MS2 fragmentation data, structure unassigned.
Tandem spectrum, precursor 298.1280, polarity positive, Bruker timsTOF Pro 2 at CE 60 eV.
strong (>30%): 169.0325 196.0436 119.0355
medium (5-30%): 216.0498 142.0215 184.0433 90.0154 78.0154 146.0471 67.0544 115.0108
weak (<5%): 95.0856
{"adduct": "[M+H]+", "precursor_ion": "C13H15F3N5+", "formula": "C13H14F3N5", "smiles": "FC(F)(F)c1nc(N2CCC3CCCC32)c2nc[nH]c2n1", "name": "6-{octahydrocyclopenta[b]pyrrol-1-yl}-2-(trifluoromethyl)-9H-purine"}
